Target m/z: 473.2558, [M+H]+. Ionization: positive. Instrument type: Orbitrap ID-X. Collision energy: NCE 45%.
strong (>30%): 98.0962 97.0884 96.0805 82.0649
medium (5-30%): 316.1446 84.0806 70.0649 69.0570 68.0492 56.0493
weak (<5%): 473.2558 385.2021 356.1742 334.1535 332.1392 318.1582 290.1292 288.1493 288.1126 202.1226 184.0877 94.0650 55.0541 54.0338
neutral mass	472.2474
formula	C28H32N4O3
class	Phenol ethers
smiles	c12cc(ccc1OCCN1CCCC1)Nc1nccc(n1)-c1cccc(c1)COCC=CCOC2
name	Pacritinib
